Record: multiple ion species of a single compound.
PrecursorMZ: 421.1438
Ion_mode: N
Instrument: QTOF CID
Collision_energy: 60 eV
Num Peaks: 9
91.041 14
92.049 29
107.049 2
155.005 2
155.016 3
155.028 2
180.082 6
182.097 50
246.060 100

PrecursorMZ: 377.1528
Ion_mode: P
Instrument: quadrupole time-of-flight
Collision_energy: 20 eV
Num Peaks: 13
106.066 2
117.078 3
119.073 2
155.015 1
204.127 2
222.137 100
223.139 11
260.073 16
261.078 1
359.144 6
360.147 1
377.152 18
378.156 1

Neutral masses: 376.1456 from 421.1438 as [M+HCOO]-; 376.1455 from 377.1528 as [M+H]+.
Neutral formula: C19H24N2O4S
Interpreted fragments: from the [M+HCOO]- precursor, 246.060 C13H12NO2S-, 92.049 C6H6N-
Can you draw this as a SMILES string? c1cc(C)ccc1S(=O)(=O)N(CCC(=O)NC(C)CO)c1ccccc1
